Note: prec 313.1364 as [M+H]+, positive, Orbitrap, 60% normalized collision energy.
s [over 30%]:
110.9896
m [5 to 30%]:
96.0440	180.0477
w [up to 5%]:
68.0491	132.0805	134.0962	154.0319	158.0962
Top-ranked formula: C18H20N2OS
Molecular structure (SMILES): O=C(c1ccsc1)N1CCC(N2CCc3ccccc3C2)C1
